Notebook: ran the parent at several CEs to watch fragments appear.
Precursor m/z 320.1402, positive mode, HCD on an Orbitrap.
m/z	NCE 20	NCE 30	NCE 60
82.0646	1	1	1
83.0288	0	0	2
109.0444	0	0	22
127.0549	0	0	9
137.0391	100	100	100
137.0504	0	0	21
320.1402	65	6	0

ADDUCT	[M+H]+
FRAGMENTS	109.0444 C7H6F+
FORMULA	C16H18FN3O3
SMILES	Cc1ccc(C(=O)N2CCC(N3C(=O)CNC3=O)CC2)cc1F
NAME	3-[1-(3-fluoro-4-methylbenzoyl)piperidin-4-yl]imidazolidine-2,4-dione
